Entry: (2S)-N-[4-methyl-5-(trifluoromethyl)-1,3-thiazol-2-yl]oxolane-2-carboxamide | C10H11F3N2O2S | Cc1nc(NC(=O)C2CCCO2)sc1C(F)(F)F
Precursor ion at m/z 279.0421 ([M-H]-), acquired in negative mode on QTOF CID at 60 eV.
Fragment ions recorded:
+++ [>30%] at m/z 119.9791 139.0515 139.9856.
++ [5-30%] at m/z 159.9910.
+ [<5%] at m/z 93.9755 112.9715 179.9966.
